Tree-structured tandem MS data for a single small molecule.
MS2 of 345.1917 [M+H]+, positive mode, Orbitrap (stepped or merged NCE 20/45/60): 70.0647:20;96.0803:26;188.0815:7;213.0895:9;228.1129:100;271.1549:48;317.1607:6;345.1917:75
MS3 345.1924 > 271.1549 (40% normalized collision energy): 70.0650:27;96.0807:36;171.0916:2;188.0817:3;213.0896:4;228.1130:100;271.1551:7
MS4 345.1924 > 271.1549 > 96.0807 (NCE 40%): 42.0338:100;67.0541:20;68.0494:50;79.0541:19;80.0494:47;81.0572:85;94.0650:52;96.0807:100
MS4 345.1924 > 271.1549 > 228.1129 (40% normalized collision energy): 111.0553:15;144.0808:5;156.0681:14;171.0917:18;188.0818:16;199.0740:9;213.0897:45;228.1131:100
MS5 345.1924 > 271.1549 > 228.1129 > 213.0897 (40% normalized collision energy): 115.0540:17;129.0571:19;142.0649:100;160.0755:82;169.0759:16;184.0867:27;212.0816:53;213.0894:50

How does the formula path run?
C18H25N4O3+ -(C3H6O2)-> C15H19N4O+ -(C9H9N3O)-> C6H10N+
C18H25N4O3+ -(C3H6O2)-> C15H19N4O+ -(C2H5N)-> C13H14N3O+ -(CH3)-> C12H11N3O+
Write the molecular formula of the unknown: C18H24N4O3
Structure, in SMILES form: CCOC(=O)CN1CCC(c2nn(C)c(=O)n2-c2ccccc2)CC1
